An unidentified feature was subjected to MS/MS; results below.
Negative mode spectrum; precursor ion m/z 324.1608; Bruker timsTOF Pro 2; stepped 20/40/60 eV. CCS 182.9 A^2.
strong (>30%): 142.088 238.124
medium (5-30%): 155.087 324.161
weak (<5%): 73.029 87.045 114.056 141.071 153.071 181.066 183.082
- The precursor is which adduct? [M-H]-
- Composition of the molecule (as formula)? C20H23NO3
- Give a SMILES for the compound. c1ccc2ccc(CCC(=O)N(CC(C)C(=O)O)C3CC3)cc2c1
